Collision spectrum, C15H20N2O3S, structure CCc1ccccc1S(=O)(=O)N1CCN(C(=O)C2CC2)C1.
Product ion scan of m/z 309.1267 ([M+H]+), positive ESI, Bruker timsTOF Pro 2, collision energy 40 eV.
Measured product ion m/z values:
"69.0346","9"|"77.0387","5"|"79.0548","12"|"103.0551","15"|"105.0707","91"|"112.0765","100"|"123.0926","2"|"135.0267","6"|"169.0317","11"|"212.0749","36"|"241.1015","18"
CCS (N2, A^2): 171.1
